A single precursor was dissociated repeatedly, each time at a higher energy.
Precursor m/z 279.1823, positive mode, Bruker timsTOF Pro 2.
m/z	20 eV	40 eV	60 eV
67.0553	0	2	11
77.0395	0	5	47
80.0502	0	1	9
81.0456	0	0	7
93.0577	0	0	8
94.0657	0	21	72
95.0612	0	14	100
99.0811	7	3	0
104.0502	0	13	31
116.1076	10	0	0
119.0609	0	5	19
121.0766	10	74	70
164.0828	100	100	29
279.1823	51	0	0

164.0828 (C8H10N3O+) is most intense at low collision energy but is overtaken by 95.0612 (C5H7N2+) at high collision energy.
{"adduct": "[M+H]+", "fragments": "164.0828 C8H10N3O+; 121.0766 C7H9N2+; 119.0609 C7H7N2+; 104.0502 C7H6N+; 95.0612 C5H7N2+; 94.0657 C6H8N+; 67.0553 C5H7+", "formula": "C14H22N4O2", "smiles": "C1(NC(=O)NC2CC(OCC)C2)CCc2[nH]cnc2C1", "name": "3-[(1s,3s)-3-ethoxycyclobutyl]-1-(4,5,6,7-tetrahydro-1H-1,3-benzodiazol-5-yl)urea"}
